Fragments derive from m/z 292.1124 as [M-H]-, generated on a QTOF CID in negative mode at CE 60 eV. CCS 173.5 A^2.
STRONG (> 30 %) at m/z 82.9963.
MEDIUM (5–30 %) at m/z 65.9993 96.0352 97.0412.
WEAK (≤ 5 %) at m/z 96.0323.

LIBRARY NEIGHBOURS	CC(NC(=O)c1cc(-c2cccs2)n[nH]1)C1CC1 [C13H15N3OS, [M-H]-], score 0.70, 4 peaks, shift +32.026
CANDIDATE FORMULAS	C14H19N3O2S (-0.4 ppm), C14H16F5N (-2.1 ppm), C16H20ClNO2 (+4.8 ppm), C14H16FN3O3 (+7.2 ppm), C10H15N9S (+8.7 ppm); 28 CHNOPSFCl formulas within 10 ppm
FORMULA	C14H19N3O2S
SMILES	Cc1cc(NC(=O)CNC(c2cccs2)C(C)C)on1
